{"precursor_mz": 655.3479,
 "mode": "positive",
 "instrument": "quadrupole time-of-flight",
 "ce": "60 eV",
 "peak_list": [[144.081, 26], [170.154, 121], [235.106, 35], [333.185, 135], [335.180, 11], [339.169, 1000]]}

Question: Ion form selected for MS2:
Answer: [2M+Na]+
Question: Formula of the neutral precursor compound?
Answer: C18H24N2O3
Question: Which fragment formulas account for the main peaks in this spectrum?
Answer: 339.169 C18H24N2NaO3+, 235.106 C10H16N2NaO3+, 170.154 C10H20NO+
Question: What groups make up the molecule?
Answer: amide; methoxy; benzene ring; pyrrolidine
Question: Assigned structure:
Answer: COC1CC(C(N)=O)N(C(=O)CC2CC(c3ccccc3)C2)C1
